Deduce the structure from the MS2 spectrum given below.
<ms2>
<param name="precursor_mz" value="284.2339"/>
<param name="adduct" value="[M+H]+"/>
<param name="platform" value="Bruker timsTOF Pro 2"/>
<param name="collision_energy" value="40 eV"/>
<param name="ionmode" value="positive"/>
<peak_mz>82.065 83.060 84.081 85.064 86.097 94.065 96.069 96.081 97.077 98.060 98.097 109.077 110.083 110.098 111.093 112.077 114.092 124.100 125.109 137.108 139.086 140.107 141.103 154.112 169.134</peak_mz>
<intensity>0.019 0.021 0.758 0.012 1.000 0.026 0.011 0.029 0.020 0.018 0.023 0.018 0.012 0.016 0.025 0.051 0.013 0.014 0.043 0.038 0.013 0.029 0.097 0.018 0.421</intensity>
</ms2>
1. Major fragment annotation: 169.134 C9H17N2O+; 141.103 C7H13N2O+; 137.108 C8H13N2+; 125.109 C7H13N2+; 112.077 C6H10NO+; 86.097 C5H12N+; 84.081 C5H10N+
2. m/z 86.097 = C5H12N+
3. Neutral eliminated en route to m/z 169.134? C6H13NO
4. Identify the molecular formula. C15H29N3O2
5. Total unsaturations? 3
6. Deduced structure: O(C)CCN1C(C)CN(C(=O)CN(C)C2CC2)CC1C
